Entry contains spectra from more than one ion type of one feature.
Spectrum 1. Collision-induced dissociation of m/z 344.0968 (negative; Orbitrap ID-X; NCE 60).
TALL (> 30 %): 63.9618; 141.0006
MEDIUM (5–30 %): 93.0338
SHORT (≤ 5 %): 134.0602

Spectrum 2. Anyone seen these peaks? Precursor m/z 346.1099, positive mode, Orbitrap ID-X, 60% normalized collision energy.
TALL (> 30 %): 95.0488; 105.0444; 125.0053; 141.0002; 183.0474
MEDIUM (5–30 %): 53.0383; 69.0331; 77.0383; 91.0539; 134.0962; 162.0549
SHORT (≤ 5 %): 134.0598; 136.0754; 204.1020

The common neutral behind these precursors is 345.1041 from 344.0968 as [M-H]-; 345.1026 from 346.1099 as [M+H]+.
What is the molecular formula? C18H19NO4S
MS2 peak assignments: from the [M-H]- precursor, 63.9618 O2S-
Write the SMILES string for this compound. CC(=O)c1cccc(NC(=O)CCCS(=O)(=O)c2ccccc2)c1
